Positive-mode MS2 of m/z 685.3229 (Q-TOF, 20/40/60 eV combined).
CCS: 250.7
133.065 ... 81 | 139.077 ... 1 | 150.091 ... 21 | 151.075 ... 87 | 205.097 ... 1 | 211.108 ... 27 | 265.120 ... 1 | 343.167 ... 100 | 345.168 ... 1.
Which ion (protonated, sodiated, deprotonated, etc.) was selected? [2M+H]+
From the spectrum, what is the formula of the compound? C19H22N2O4
Identify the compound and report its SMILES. COc1ccc(CNC(=O)NC2c3ccccc3CC2O)cc1OC
